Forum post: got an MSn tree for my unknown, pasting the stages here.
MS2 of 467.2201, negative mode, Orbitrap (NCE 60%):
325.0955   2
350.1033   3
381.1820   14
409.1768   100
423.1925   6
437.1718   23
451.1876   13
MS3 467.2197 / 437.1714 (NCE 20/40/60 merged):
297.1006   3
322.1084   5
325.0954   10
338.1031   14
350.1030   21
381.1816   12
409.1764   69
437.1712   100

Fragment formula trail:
C27H27N6O2-, minus C2H6 gives C25H21N6O2-
1. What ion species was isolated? [M-H]-
2. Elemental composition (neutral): C27H28N6O2
3. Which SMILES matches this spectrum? [nH]1c(-c2ccc3nc(-c4ccc(OC)c(OC)c4)[nH]c3c2)nc2ccc(N3CCN(C)CC3)cc12
